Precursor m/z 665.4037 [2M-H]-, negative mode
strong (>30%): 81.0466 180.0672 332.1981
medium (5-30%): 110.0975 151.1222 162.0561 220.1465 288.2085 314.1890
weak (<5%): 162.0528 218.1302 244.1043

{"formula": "C18H27N3O3", "name": "6-[3-methyl-1-(pentan-3-yl)-1H-pyrazole-5-amido]bicyclo[3.2.0]heptane-3-carboxylic acid", "smiles": "CCC(CC)n1nc(C)cc1C(=O)NC1CC2CC(C(=O)O)CC21", "instrument": "Bruker timsTOF Pro 2", "collision_energy": "60 eV", "ccs": "267.1"}
